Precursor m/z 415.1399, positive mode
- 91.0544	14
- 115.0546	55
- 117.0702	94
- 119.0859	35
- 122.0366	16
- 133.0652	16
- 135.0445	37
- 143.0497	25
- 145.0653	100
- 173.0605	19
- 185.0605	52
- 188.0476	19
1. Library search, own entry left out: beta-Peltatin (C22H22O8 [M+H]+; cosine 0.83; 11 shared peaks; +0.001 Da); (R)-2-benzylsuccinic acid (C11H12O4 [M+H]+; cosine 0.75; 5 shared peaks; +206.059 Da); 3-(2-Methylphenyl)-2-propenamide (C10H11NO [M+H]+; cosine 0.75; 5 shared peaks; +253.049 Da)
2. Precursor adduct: [M+H]+
3. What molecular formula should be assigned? C22H22O8
4. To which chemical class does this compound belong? Podophyllotoxins
5. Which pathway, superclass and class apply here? Shikimates and Phenylpropanoids; Lignans; Arylnaphthalene and aryltetralin lignans
6. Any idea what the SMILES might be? C1OC(=O)C2C(c3cc(OC)c(OC)c(OC)c3)c3cc4c(cc3C(O)C12)OCO4
7. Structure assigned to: podophyllotoxin
8. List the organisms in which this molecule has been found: Sinopodophyllum hexandrum, Podophyllum peltatum and 37 more
9. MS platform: Orbitrap ID-X
10. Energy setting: NCE 60%
